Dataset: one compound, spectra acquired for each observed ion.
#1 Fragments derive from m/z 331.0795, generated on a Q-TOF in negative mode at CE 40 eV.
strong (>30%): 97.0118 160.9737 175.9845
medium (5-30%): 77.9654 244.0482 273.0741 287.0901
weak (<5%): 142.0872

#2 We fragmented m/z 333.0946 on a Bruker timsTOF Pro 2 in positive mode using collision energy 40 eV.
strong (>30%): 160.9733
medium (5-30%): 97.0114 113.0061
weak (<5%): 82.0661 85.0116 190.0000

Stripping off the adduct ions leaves 332.0868 from 331.0795 as [M-H]-; 332.0873 from 333.0946 as [M+H]+.
formula: C13H20N2O4S2
fragments: from the [M+H]+ precursor, 190.0000 C6H8NO2S2+; 160.9733 C5H5O2S2+; 97.0114 C5H5S+; 85.0116 C4H5S+
smiles: Cc1ccsc1S(=O)(=O)N1CCC(N(C)CC(=O)O)CC1
